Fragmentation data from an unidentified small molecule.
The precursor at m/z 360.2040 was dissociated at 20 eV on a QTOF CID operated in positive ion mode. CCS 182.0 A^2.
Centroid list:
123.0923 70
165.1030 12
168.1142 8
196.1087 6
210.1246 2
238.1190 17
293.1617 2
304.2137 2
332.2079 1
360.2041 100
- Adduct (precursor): [M+H]+
- Identify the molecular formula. C18H25N5O3
- Tentative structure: Cc1n[nH]c(C)c1C(C)CC(=O)N1CC(OCc2nc(C3CC3)no2)C1
